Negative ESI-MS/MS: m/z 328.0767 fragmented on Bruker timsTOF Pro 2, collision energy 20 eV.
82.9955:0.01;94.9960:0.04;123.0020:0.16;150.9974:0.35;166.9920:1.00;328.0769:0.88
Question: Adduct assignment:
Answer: [M-H]-
Question: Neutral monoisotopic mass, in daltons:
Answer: 329.0834
Question: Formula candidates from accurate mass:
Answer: C16H12F5NO (+0.2 ppm), C9H21ClN5O2PS (-0.7 ppm), C16H15N3O3S (+1.7 ppm); 70 CHNOPSFCl formulas within 10 ppm
Question: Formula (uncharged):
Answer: C16H15N3O3S
Question: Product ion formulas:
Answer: 94.9960 C5H3S-
Question: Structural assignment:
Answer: CC(C)Oc1ccc(-c2nonc2NC(=O)c2cccs2)cc1
